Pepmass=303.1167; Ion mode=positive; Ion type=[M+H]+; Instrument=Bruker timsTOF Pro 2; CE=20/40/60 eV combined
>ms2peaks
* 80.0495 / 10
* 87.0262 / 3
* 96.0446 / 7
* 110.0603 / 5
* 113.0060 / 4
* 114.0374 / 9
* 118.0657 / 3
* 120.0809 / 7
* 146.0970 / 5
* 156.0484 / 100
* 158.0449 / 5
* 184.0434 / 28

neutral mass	302.1089
formula	C16H18N2O2S
groups	amide, thioether, benzene ring
smiles	Cc1cc(CSC(C)C(=O)N2CCc3ccccc32)no1
